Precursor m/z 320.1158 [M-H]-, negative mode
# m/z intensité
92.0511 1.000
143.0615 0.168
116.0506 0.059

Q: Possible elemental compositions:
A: C17H15N5O2 (+1.6 ppm), C7H22ClFN7O2P (-4.5 ppm), C9H20ClN9S (-6.3 ppm); 47 CHNOPSFCl formulas within 10 ppm
Q: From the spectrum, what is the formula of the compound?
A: C17H15N5O2
Q: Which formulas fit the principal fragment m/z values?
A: 143.0615 C9H7N2-; 92.0511 C6H6N-
Q: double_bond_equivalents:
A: 13
Q: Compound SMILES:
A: NC(=O)Nc1ccc(NC(=O)c2ccn(-c3ccccc3)n2)cc1
Q: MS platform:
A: Bruker timsTOF Pro 2
Q: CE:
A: 60 eV
Q: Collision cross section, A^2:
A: 187.5
